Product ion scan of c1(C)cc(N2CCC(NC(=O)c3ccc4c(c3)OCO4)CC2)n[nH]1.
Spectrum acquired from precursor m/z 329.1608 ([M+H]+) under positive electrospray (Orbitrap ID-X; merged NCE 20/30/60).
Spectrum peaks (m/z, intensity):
strong (>30%): 149.023 329.160 164.118 110.071
medium (5-30%): 136.087 121.028
weak (<5%): 55.054 65.038 108.055 139.039 162.103 232.097
